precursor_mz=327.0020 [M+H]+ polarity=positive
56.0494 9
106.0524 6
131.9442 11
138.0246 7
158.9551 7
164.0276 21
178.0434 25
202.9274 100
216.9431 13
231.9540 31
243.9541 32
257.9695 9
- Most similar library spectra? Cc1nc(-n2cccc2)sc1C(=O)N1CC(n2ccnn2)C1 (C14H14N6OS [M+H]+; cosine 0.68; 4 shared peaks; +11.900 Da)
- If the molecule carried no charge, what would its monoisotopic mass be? 325.9949
- Suggest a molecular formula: C10H11BrN6S
- Assign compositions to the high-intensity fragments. 243.9541 C7H7BrN3S+; 231.9540 C6H7BrN3S+; 202.9274 C5H4BrN2S+
- Neutral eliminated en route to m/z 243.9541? C3H5N3
- Proposed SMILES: CSc1ncc(Br)c(N2CC(n3nccn3)C2)n1
- Assigned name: 5-bromo-2-(methylsulfanyl)-4-[3-(2H-1,2,3-triazol-2-yl)azetidin-1-yl]pyrimidine
- MS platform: Orbitrap ID-X
- CE: NCE 60
